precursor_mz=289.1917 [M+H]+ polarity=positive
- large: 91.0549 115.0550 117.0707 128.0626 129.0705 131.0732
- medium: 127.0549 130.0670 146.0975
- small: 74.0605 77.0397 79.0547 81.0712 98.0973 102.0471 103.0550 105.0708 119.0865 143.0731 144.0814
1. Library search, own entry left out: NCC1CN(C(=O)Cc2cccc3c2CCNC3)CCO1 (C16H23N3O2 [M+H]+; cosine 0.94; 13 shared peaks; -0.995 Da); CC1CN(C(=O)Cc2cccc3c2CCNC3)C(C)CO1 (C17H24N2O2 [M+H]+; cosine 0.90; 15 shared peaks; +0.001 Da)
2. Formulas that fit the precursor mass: C10H24N8S (-0.1 ppm), C17H24N2O2 (+2.2 ppm), C16H29ClO2 (-4.1 ppm), C12H25ClN6 (+5.2 ppm), C10H21FN8O (+7.6 ppm); 10 CHNOPSFCl formulas within 10 ppm
3. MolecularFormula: C17H24N2O2
4. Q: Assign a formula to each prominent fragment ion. 129.0705 C10H9+, 128.0626 C10H8+, 117.0707 C9H9+, 115.0550 C9H7+, 91.0549 C7H7+
5. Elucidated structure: C1NCCc2c1cccc2CC(=O)NC1CC(C)OC1C
6. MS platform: Bruker timsTOF Pro 2
7. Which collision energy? 60 eV
8. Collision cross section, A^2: 163.4
